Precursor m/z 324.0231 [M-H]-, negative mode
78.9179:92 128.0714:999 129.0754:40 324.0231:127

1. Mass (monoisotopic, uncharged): 325.0314
2. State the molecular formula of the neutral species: C14H16BrNO3
3. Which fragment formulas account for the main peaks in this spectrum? 128.0714 C6H10NO2-; 78.9179 Br-
4. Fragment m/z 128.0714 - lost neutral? C8H5BrO
5. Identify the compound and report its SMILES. CC1(C(=O)O)CCN(C(=O)Cc2ccccc2Br)C1
6. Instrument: Bruker timsTOF Pro 2
7. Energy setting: stepped 20/40/60 eV
8. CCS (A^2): 190.0
